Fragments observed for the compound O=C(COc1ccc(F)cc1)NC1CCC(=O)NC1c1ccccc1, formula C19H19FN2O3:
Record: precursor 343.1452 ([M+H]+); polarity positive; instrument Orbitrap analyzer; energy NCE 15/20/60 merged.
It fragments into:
mz 91.054; intensity 0.18 / mz 97.045; intensity 0.30 / mz 113.039; intensity 0.18 / mz 123.035; intensity 0.18 / mz 125.040; intensity 0.24 / mz 174.091; intensity 1.00 / mz 186.091; intensity 0.14 / mz 298.124; intensity 0.17
